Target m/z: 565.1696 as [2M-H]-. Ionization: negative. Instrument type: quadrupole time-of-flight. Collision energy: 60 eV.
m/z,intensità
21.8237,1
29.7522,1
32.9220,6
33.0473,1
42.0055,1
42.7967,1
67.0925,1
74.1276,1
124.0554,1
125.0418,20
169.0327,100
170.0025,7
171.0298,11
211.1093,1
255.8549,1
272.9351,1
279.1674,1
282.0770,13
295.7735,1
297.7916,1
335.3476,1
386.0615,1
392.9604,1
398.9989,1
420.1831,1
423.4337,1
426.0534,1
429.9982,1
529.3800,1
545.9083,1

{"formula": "C13H17NO4S", "precursor_ion": "C26H33N2O8S2-", "groups": "carboxylic acid; amide; morpholine; thiophene", "smiles": "CC(Cc1cccs1)C(=O)N1CCOCC1C(=O)O"}
